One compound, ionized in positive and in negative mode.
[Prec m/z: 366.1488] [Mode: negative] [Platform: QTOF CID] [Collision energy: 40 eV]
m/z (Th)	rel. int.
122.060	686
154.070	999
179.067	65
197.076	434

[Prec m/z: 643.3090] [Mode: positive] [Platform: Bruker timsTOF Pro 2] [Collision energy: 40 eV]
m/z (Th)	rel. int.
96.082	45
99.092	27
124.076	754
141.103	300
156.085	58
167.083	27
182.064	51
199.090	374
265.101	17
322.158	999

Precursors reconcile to 321.1506 from 366.1488 as [M+HCOO]-, 321.1509 from 643.3090 as [2M+H]+.
Formula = C16H23N3O2S
Fragments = from the [M+HCOO]- precursor, 197.076 C9H13N2OS-; 179.067 C9H11N2S-; 154.070 C8H12NS-; 122.060 C7H8NO-
Smiles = C1(=O)CC(NC(=O)NCC(C)Cc2cccs2)CN1C1CC1
